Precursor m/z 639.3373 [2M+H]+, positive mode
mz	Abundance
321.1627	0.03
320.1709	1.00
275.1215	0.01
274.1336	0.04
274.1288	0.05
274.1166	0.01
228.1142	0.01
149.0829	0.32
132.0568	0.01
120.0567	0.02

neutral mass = 319.1644
formula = C15H21N5O3
fragments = 320.1709 C15H22N5O3+, 149.0829 C7H9N4+
smiles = CCOC(=O)NC(C(=O)NCc1nnc2ccccn12)C(C)C
instrument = Bruker timsTOF Pro 2
collision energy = 40 eV
ccs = 240.9
